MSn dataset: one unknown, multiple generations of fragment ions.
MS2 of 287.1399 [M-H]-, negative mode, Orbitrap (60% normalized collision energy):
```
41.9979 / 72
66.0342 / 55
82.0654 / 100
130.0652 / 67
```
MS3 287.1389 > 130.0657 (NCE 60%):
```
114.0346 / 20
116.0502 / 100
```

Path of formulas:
C16H19N2O3- -(C7H11NO3)-> C9H8N-
- Give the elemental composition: C16H20N2O3
- Proposed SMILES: CC(C)CC(NC(=O)c1ccc2ccn(C)c2c1)C(=O)O
